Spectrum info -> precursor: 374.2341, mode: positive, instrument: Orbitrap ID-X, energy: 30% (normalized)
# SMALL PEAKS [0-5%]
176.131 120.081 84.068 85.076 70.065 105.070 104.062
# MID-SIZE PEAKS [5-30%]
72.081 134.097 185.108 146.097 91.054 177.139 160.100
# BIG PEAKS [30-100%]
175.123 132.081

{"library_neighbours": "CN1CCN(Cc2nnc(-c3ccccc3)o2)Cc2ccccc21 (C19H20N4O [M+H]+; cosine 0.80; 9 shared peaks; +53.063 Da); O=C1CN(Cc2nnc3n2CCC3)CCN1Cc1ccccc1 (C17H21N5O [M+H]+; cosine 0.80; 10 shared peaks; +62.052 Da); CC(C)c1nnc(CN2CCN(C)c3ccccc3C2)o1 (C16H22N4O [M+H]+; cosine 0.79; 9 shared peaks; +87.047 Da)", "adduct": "[M+H]+", "candidate_formulas": "C23H27N5 (+0.5 ppm), C17H34F3NO2S (+1.6 ppm), C20H33F2NOS (+4.6 ppm), C19H35NO4S (-5.0 ppm); 17 CHNOPSFCl formulas within 5 ppm", "formula": "C23H27N5", "fragments": "175.123 C11H15N2+, 132.081 C9H10N+, 72.081 C4H10N+", "name": "SANT-1", "smiles": "Cc1nn(-c2ccccc2)c(C)c1C=NN1CCN(Cc2ccccc2)CC1"}
